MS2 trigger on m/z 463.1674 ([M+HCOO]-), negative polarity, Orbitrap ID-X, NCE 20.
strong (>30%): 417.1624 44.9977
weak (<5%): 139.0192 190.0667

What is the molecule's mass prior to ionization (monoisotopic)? 418.1693. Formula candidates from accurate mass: C25H23FN2O3 (-0.2 ppm), C12H26Cl2F2N10 (+1.2 ppm), C12H25ClF6N6O (+2.2 ppm), C12H28ClFN8O3S (+3.4 ppm), C11H28FN8O4PS (+3.8 ppm); 79 CHNOPSFCl formulas within 5 ppm. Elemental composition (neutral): C25H23FN2O3. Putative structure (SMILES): c1(F)ccc(C(=O)N2CC(O)CC2C(=O)NCc2ccc(-c3ccccc3)cc2)cc1.
